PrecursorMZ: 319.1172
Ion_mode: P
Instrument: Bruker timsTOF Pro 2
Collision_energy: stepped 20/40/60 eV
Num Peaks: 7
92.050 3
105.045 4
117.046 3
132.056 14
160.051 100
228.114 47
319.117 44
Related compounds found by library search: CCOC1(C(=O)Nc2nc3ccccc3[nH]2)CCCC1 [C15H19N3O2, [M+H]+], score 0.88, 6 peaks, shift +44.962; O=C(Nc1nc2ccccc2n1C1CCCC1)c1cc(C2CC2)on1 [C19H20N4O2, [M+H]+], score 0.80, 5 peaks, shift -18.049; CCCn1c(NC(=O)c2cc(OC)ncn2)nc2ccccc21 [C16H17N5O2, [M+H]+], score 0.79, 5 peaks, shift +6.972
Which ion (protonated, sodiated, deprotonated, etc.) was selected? [M+Na]+
Give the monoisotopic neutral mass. 296.1273
Neutral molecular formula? C16H16N4O2
Peak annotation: 228.114 C13H14N3O+, 160.051 C8H6N3O+, 132.056 C7H6N3+, 117.046 C7H5N2+
What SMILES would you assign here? c12ccccc1nc(NC(=O)c1ccon1)n2C1CCCC1
